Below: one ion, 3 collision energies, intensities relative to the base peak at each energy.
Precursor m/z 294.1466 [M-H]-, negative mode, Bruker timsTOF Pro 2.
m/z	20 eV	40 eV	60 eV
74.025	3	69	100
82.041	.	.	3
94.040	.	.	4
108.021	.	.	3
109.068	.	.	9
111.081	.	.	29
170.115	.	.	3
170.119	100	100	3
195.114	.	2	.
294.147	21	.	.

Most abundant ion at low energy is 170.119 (C9H16NO2-); at high energy it is 74.025 (C2H4NO2-).
- Annotate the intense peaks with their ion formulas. 170.119 C9H16NO2-; 111.081 C7H11O-; 74.025 C2H4NO2-
- what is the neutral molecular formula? C14H21N3O4
- Enter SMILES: CC1CCCC(OCC(=O)Nc2ccn(CC(=O)O)n2)C1
